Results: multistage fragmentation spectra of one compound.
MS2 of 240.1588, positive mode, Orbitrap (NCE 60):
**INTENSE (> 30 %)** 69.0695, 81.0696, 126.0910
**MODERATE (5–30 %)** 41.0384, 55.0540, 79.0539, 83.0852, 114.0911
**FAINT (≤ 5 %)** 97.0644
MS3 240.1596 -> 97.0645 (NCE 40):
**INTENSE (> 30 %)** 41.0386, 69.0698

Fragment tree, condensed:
C13H22NO3+ -(C7H13NO2)-> C6H9O+
1. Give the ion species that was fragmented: [M+H]+
2. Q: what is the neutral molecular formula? C13H21NO3
3. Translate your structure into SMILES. O=C(O)C1CCC(NC(=O)C2CCCC2)CC1
4. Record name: 4-cyclopentaneamidocyclohexane-1-carboxylic acid
